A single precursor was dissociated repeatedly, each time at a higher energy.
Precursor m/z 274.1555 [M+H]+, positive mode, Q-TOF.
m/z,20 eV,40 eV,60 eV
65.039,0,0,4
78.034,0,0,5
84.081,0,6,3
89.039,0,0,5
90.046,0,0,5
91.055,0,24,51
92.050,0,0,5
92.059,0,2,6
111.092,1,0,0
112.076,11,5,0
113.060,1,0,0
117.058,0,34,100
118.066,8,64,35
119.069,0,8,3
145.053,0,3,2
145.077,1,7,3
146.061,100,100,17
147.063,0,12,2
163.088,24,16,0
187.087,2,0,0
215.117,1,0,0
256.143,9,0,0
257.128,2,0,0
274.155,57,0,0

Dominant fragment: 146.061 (C9H8NO+) at low energy, 117.058 (C8H7N+) at high energy.
Elemental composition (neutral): C15H19N3O2
Candidate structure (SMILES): c1ccnc(C2CC2)c1C(=O)NC1CCC(=O)NC1C
